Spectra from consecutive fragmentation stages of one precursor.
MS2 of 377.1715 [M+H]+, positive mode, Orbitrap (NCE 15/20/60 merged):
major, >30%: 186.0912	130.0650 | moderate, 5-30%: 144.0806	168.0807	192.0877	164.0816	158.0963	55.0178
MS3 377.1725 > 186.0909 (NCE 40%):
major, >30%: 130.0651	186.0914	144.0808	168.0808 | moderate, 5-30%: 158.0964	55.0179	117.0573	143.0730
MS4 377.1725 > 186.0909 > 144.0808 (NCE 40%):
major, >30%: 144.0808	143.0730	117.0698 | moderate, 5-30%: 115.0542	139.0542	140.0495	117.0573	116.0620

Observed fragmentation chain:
C20H21N6O2+ -(C8H9N5O)-> C12H12NO+ -(C2H2O)-> C10H10N+
- Assigned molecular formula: C20H20N6O2
- Connectivity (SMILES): c1nnnn1-c1cc(NC(=O)CCCc2c[nH]c3ccccc23)ccc1OC
